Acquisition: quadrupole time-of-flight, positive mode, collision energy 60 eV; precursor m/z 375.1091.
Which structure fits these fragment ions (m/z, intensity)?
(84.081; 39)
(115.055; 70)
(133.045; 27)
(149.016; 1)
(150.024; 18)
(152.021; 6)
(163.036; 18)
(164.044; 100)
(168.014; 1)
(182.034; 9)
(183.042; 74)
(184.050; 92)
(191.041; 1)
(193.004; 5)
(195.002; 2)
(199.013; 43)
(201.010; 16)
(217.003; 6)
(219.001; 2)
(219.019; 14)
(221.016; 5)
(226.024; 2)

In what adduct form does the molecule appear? [M+H]+
Computed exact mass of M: 374.1009
The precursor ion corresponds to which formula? C17H19ClF3N2O2+
Determine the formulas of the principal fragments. 183.042 C10H6F3+; 115.055 C9H7+; 84.081 C5H10N+
Any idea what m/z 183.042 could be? C10H6F3+
The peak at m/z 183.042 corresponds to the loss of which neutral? C7H13ClN2O2
Proposed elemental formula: C17H18ClF3N2O2
In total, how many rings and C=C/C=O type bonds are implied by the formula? 8
Functional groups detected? amide; lactam; benzene ring; trifluoromethyl; aryl chloride
Annotated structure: O=C1NCCCCC1NC(=O)C1(c2cc(C(F)(F)F)ccc2Cl)CC1
What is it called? 1-[2-chloro-5-(trifluoromethyl)phenyl]-N-(2-oxoazepan-3-yl)cyclopropane-1-carboxamide
